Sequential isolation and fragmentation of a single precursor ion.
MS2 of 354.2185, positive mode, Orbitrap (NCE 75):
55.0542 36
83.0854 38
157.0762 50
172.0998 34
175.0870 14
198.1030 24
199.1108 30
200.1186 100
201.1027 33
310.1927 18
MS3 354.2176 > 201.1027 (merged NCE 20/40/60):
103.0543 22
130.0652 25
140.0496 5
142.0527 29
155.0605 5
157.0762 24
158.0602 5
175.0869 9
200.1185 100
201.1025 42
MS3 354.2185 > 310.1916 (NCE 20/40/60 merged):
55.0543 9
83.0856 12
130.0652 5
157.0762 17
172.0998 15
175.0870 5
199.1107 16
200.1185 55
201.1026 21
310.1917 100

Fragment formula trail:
C21H28N3O2+ -(C9H15NO)-> C12H13N2O+
C21H28N3O2+ -(C2H4O)-> C19H24N3O+
Question: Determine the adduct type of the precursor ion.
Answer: [M+H]+
Question: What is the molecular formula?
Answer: C21H27N3O2
Question: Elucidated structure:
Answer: Cc1cc(N2CCOCC2)nc2ccc(NC(=O)C3CCCCC3)cc12
